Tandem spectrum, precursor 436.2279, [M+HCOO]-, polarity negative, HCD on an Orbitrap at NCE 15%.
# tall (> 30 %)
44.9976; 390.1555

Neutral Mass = 391.2293
Candidate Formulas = C21H30F5N (-0.4 ppm), C21H33N3O2S (+0.9 ppm), C13H29N9O5 (+1.4 ppm); 22 CHNOPSFCl formulas within 5 ppm
Formula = C21H33N3O2S
Name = N2,N2-DIMETHYL-N5-[3-(4-METHYLPIPERIDIN-1-YL)PROPYL]-4,5,6,7-TETRAHYDRO-1-BENZOTHIOPHENE-2,5-DICARBOXAMIDE
Smiles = CC1CCN(CCCNC(=O)C2CCc3sc(C(=O)N(C)C)cc3C2)CC1
